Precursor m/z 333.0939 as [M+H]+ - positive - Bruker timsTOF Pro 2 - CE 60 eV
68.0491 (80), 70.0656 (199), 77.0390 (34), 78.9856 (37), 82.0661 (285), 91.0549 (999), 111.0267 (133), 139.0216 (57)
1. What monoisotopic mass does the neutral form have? 332.0864
2. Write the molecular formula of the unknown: C13H20N2O4S2
3. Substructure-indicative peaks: 77.0390 = phenyl
4. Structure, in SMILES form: Cc1ccc(S(=O)(=O)N(CCNS(C)(=O)=O)C2CC2)cc1
